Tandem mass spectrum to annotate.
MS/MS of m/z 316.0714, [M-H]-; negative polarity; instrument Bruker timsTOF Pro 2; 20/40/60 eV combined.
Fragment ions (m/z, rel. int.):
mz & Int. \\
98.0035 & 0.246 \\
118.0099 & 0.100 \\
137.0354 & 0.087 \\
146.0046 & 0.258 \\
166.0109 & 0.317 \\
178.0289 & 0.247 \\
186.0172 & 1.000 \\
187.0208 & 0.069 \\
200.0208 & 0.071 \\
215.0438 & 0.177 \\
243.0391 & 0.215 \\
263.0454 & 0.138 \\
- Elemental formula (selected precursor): C13H10F4N3O2-
- Label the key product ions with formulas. 263.0454 C10H7F4N2O2-, 243.0391 C10H6F3N2O2-, 215.0438 C9H6F3N2O-, 186.0172 C8H3F3NO-, 178.0289 C7H4F4N-, 166.0109 C8H2F2NO-, 146.0046 C8HFNO-, 118.0099 C7HFN-
- From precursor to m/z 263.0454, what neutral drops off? C3H3N
- Formula: C13H11F4N3O2
- functional_groups: amide, nitrile, benzene ring, trifluoromethyl, aryl fluoride
- Which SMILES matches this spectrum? N(C)(CCC#N)C(=O)C(=O)Nc1cc(C(F)(F)F)ccc1F
